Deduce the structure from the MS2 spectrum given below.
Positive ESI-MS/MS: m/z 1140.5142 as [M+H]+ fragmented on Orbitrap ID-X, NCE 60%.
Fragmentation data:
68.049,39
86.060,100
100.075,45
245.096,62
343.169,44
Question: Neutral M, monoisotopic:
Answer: 1139.5063
Question: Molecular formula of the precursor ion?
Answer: C58H74N7O17+
Question: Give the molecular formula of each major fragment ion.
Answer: 343.169 C24H23O2+
Question: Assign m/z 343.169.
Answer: C24H23O2+
Question: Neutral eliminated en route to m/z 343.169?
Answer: C34H51N7O15
Question: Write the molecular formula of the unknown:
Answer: C58H73N7O17
Question: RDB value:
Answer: 26
Question: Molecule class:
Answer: Carboxylic acids and derivatives / Amino acids, peptides, and analogues
Question: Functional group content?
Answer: amide, lactam, phenol, alcohol, benzene ring, pyrrolidine
Question: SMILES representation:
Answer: CCCCCOc1ccc(-c2ccc(-c3ccc(C(=O)NC4CC(O)C(O)NC(=O)C5C(O)C(C)CN5C(=O)C(C(C)O)NC(=O)C(C(O)C(O)c5ccc(O)cc5)NC(=O)C5CC(O)CN5C(=O)C(C(C)O)NC4=O)cc3)cc2)cc1
Question: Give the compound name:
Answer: Anidulafungin
